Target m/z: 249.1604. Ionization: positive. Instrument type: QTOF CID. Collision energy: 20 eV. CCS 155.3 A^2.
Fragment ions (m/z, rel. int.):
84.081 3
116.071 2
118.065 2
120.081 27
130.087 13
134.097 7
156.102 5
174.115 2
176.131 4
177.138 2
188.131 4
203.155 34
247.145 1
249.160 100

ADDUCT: [M+H]+
FORMULA: C14H20N2O2
RDBE: 6
GROUPS: carboxylic acid, tertiary amine, aniline nitrogen, benzene ring, piperazine
SMILES: CC(C(=O)O)N1CCN(c2ccccc2)C(C)C1
